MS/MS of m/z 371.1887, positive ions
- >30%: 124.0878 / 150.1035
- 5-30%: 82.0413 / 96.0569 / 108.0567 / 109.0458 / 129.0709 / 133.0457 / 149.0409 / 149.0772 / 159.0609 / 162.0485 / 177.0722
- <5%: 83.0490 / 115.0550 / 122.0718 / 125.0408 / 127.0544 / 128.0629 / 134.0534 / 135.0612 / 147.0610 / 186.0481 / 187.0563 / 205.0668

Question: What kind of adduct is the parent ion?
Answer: [M+H]+
Question: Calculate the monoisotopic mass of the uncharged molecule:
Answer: 370.1805
Question: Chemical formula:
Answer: C20H23FN4O2
Question: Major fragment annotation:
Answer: 159.0609 C11H8F+; 149.0409 C9H6FO+; 109.0458 C7H6F+
Question: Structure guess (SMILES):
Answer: CC(NC(=O)C1CC12CCOc1ccc(F)cc12)c1nnc2n1CCCC2
Question: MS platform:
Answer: Bruker timsTOF Pro 2
Question: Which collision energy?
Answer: 60 eV
Question: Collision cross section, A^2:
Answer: 194.6
